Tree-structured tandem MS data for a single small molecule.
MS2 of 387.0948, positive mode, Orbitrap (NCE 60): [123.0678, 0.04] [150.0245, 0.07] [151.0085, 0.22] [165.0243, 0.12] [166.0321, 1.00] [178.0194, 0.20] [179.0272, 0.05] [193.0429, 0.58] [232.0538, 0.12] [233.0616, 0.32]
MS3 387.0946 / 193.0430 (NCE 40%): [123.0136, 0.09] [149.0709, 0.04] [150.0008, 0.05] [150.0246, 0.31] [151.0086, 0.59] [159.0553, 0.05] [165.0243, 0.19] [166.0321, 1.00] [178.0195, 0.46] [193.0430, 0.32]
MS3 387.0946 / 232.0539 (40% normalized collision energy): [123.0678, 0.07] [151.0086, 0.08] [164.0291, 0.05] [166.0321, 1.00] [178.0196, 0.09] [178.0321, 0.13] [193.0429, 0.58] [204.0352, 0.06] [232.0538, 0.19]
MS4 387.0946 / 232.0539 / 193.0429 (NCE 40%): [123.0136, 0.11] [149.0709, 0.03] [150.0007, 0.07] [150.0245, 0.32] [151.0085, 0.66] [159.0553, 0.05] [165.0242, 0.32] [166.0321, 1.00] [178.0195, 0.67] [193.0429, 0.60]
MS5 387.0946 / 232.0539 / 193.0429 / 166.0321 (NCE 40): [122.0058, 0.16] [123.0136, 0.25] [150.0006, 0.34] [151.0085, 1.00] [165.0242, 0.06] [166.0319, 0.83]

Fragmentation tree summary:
C18H19N4O2S2+, minus C9H10N2OS gives C9H9N2OS+
C18H19N4O2S2+, minus C7H9NOS gives C11H10N3OS+, minus C2HN gives C9H9N2OS+, minus CHN gives C8H8NOS+
adduct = [M+H]+
formula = C18H18N4O2S2
smiles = COc1ccc2c(c1)SCC(NNC1=Nc3ccc(OC)cc3SC1)=N2
name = 7-methoxy-3-[2-(7-methoxy-2H-1,4-benzothiazin-3-yl)hydrazino]-2H-1,4-benzothiazine
